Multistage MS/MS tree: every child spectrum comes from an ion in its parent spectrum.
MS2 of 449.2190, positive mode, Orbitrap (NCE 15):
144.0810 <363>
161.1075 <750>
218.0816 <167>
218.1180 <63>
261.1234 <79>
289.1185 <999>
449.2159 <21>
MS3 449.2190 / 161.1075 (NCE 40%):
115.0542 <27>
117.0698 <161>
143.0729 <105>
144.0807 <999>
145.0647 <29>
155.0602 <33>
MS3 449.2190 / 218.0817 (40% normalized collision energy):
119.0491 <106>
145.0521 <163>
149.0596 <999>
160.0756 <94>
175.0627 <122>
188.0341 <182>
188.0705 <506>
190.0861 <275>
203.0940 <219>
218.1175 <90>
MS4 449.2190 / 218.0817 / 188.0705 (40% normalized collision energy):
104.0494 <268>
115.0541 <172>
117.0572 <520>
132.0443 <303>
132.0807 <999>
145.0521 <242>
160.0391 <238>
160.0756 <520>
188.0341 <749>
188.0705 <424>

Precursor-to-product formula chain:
C25H29N4O4+, minus C15H16N2O4 gives C10H13N2+
C25H29N4O4+, minus C13H17N3O gives C12H12NO3+, minus CH2O gives C11H10NO2+
ADDUCT: [M+H]+
FORMULA: C25H28N4O4
SMILES: COc1ccc(OC)c2c1cc(C(=O)NC(C)C(=O)NCCc1c[nH]c3ccccc13)n2C
